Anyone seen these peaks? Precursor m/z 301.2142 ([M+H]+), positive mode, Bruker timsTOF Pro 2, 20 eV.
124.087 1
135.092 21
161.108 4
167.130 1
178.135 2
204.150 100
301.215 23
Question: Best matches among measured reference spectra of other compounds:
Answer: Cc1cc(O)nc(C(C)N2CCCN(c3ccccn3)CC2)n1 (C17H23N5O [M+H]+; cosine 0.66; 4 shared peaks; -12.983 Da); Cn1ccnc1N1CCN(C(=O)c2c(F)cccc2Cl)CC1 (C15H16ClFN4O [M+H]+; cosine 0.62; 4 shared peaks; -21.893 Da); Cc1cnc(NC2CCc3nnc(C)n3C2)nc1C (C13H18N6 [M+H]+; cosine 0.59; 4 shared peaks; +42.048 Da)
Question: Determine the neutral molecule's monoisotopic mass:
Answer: 300.2062
Question: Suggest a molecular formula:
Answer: C16H24N6
Question: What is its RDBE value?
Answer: 8
Question: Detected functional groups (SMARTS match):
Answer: tertiary amine, pyridine, piperazine
Question: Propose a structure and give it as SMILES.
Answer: CCc1n[nH]c(C(C)N2CCN(c3cc(C)ccn3)CC2)n1
